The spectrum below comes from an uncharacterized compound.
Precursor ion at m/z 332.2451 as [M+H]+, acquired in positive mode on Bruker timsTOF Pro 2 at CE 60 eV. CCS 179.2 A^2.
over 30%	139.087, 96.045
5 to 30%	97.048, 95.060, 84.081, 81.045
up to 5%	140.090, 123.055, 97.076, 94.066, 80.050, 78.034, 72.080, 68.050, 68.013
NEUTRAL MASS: 331.2372
PRECURSOR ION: C18H30N5O+
FRAGMENTS: 139.087 C7H11N2O+; 96.045 C5H6NO+; 95.060 C5H7N2+; 84.081 C5H10N+; 81.045 C4H5N2+
DIAGNOSTIC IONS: 84.081 = tetrahydropyridinium (piperidine type)
FORMULA: C18H29N5O
RDBE: 7
GROUPS: tertiary amine, piperidine, pyrazole
SMILES: CCN1CCCC(CN(C)Cc2cc(C)on2)C1c1cnn(C)c1
